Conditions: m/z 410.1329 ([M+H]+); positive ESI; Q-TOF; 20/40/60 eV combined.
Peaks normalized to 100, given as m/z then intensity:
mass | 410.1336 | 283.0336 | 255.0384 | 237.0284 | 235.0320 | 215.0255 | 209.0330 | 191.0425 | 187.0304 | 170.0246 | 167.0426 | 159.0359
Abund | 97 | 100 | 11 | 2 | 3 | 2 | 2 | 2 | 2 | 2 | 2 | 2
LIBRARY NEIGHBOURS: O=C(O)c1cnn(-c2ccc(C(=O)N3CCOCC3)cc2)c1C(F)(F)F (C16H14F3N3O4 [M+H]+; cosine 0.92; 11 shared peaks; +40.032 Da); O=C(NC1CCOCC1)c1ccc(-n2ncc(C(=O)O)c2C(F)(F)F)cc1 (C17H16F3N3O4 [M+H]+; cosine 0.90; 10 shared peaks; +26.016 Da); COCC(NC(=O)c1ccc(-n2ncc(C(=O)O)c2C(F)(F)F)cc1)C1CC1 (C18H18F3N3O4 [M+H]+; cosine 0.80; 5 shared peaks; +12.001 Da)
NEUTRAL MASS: 409.1249
FORMULA: C19H18F3N3O4
SMILES: O=C(O)c1cnn(-c2ccc(C(=O)N3CCC4(CCOC4)C3)cc2)c1C(F)(F)F
